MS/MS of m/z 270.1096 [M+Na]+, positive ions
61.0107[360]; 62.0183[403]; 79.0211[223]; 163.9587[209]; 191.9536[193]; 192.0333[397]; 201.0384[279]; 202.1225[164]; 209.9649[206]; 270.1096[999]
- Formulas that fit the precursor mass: C14H17NO3 (-1.9 ppm), C7H14FN7O2 (+4.4 ppm), C7H17N7OS (-4.7 ppm); 7 CHNOPSFCl formulas within 5 ppm
- What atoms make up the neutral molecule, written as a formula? C14H17NO3
- Which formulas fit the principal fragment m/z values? 202.1225 C13H16NO+
- Substructure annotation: carboxylic acid, lactam, benzene ring
- What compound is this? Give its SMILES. Cc1cc(C)c(N2CC(C(=O)O)CC2=O)c(C)c1
- Instrument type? Orbitrap ID-X
- Energy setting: NCE 20/30/60 merged
